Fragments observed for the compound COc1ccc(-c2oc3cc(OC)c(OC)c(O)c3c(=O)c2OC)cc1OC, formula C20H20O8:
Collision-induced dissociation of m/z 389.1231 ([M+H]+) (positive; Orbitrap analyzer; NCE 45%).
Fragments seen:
- large (>30%): 313.0709 [C17H13O6+]; 325.0708 [C18H13O6+]; 331.0812 [C17H15O7+]; 356.0889 [C19H16O7+]; 359.0760 [C18H15O8+]; 373.0918 [C19H17O8+]; 389.1233 [C20H21O8+]
- medium (5-30%): 285.0759; 297.0758 [C17H13O5+]; 299.0916 [C17H15O5+]; 310.0836 [C18H14O5+]; 327.0496 [C17H11O7+]; 327.0873 [C18H15O6+]; 328.0942 [C18H16O6+]; 341.0655 [C18H13O7+]; 343.0815 [C18H15O7+]; 345.0972 [C18H17O7+]; 355.0808 [C19H15O7+]; 374.0994 [C19H18O8+]
- small (<5%): 298.0838 [C17H14O5+]
